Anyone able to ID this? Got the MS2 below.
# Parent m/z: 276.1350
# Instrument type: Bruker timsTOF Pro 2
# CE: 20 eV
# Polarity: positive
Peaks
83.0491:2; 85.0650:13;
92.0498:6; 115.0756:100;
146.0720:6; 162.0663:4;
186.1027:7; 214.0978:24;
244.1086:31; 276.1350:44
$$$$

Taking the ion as [M+H]+, the neutral mass is 276.1350 - 1.0073 = 275.1277 Da.
Tolerance 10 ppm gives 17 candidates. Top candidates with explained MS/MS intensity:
C11H18FN3O4 -1.5 ppm, 95%
C14H17N3O3 +2.7 ppm, 100%
C12H22NO4P -3.3 ppm, 100%
C13H22ClNO3 -4.0 ppm, 97%
C8H18N7O2P +6.4 ppm, 95%
Coverage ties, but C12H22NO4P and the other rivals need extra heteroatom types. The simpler C14H17N3O3 is right (+2.7 ppm; RDBE 8).
Proposed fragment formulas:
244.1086 C13H14N3O2+, loss of methanol (CH4O)
214.0978 C12H12N3O+, loss of C2H6O2
186.1027 C11H12N3+, loss of C3H6O3
146.0720 C8H8N3+, loss of C6H10O3
115.0756 C6H11O2+, loss of C8H7N3O
92.0498 C6H6N+, loss of C8H12N2O3
85.0650 C5H9O+, loss of C9H9N3O2
Q: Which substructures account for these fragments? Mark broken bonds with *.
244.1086 *C1(c2nc(-c3cccc(C)n3)no2)CCOCC1
115.0756 *C1(OC)CCOCC1
92.0498 *c1cccc(C)n1
85.0650 *C1(*)CCOCC1
Compound: COC1(c2nc(-c3cccc(C)n3)no2)CCOCC1; Formula: C14H17N3O3
